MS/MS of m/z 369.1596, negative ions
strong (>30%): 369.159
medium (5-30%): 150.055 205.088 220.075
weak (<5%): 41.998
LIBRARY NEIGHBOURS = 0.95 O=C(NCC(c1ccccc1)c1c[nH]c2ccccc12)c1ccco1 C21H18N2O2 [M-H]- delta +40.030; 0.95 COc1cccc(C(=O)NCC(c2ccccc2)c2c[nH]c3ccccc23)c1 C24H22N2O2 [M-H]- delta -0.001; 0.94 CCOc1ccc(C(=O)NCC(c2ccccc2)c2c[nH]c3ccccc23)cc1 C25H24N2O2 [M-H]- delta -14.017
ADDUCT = [M-H]-
NEUTRAL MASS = 370.1681
FORMULA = C24H22N2O2
FRAGMENTS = 220.075 C15H10NO-, 205.088 C15H11N-, 150.055 C8H8NO2-
SMILES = COc1ccccc1C(=O)NCC(c1ccccc1)c1c[nH]c2ccccc12
INSTRUMENT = Orbitrap ID-X
COLLISION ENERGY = NCE 20%
